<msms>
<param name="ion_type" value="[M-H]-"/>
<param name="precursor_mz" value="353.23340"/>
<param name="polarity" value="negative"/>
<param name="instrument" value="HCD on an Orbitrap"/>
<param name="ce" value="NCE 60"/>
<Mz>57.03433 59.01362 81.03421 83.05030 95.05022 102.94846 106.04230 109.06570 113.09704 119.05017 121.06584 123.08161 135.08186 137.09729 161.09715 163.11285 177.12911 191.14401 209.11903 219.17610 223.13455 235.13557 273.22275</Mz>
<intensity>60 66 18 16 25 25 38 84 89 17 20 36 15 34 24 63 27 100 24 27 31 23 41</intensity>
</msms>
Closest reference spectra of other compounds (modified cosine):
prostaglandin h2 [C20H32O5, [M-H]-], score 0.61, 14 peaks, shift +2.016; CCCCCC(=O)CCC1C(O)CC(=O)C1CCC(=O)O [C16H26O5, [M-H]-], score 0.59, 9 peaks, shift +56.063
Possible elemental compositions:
C20H34O5 (+0.1 ppm), C18H36F2O2S (+0.8 ppm), C13H34N6O3S (-1.8 ppm), C15H35ClN4O3 (+2.6 ppm); 14 CHNOPSFCl formulas within 5 ppm
Empirical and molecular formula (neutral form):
C20H34O5
Which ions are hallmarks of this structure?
59.01362 = acetate or sugar cross-ring ion
Chemotaxonomic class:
Fatty Acyls
Can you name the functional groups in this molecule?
carboxylic acid; ketone; alcohol
Structure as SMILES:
CCCCCC(O)C=CC1C(O)CC(=O)C1CCCCCCC(=O)O
Which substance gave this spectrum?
alprostadil
Literature-reported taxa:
Larix sibirica, Homo sapiens
